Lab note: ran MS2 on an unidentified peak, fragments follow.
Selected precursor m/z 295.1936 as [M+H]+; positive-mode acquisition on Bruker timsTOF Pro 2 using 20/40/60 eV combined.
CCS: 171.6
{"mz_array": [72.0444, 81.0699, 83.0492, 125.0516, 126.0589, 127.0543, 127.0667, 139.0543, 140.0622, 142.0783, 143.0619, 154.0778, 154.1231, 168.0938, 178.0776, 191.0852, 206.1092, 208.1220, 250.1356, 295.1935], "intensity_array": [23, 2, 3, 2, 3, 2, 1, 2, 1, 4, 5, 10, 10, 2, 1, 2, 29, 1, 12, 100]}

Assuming [M+H]+, subtracting the adduct gives 295.1936 - 1.0073 = 294.1863 Da for the neutral.
There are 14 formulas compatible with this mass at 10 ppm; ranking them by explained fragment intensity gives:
C15H23FN4O +2.5 ppm, 94%
C10H26N6O2S +8.6 ppm, 76%
C18H22N4 +6.4 ppm, 58%
C12H24F2N4O2 -1.4 ppm, 44%
For C15H23FN4O, m/z 142.0783 corresponds to C6H9FN3+; C10H26N6O2S offers no such fragment.
Highest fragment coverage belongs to C15H23FN4O, which deviates by +2.5 ppm and has RDBE 6.
Fragments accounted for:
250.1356 C13H17FN3O+, loss of dimethylamine or ethylamine (C2H7N)
206.1092 C11H13FN3+, loss of C4H11NO
154.1231 C9H16NO+, loss of C6H8FN3
154.0778 C7H9FN3+, loss of C8H15NO
142.0783 C6H9FN3+, loss of C9H15NO
83.0492 C5H7O+, loss of C10H17FN4
72.0444 C3H6NO+, loss of C12H18FN3
Pretty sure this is CCc1ncnc(N2CCC(CC(=O)N(C)C)CC2)c1F - formula checks out as C15H23FN4O.
